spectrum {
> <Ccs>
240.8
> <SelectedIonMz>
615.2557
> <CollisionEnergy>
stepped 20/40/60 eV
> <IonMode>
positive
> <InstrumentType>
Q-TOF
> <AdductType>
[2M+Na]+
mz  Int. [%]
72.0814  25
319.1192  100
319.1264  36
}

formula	C15H18F2N2O2
rdbe	7
smiles	Cc1cc(C(=O)N(C)C2(C(N)=O)CCCC2)c(F)cc1F
